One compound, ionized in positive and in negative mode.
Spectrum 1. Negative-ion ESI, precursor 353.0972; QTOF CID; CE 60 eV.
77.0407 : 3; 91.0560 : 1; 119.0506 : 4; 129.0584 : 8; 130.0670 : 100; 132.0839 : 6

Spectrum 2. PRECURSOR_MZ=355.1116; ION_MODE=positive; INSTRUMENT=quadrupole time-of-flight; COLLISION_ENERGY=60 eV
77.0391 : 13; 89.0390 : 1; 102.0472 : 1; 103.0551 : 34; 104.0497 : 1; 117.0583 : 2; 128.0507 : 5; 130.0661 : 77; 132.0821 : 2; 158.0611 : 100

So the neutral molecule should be 354.1045 from 353.0972 as [M-H]-, 354.1043 from 355.1116 as [M+H]+.
Candidate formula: C19H18N2O3S. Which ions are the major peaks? from the [M+H]+ precursor, 158.0611 C10H8NO+; 130.0661 C9H8N+; 128.0507 C9H6N+; 103.0551 C8H7+; 77.0391 C6H5+. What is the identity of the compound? N-(1,1-dioxo-2,3-dihydro-1lambda6-benzothiophen-3-yl)-N,2-dimethyl-1H-indole-3-carboxamide. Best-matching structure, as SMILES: Cc1[nH]c2ccccc2c1C(=O)N(C)C1CS(=O)(=O)c2ccccc21.
